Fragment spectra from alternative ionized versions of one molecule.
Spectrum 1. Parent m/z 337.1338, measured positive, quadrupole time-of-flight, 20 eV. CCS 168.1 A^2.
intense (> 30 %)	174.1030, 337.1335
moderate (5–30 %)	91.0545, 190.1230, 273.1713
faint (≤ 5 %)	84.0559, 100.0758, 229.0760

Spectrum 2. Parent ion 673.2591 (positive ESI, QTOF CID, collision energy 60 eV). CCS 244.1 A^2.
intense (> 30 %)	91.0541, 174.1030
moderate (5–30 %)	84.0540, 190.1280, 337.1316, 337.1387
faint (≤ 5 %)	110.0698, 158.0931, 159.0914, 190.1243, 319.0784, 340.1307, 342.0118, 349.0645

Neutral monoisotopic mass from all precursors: 336.1265 from 337.1338 as [M+H]+; 336.1259 from 673.2591 as [2M+H]+.
1. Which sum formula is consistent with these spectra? C15H20N4O3S
2. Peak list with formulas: from the [2M+H]+ precursor, 91.0541 C7H7+; 84.0540 C3H6N3+
3. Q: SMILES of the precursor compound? c1nnc(C2CC(OC)CN2S(=O)(=O)Cc2ccccc2)n1C
4. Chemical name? 3-[(2S,4R)-4-methoxy-1-phenylmethanesulfonylpyrrolidin-2-yl]-4-methyl-4H-1,2,4-triazole
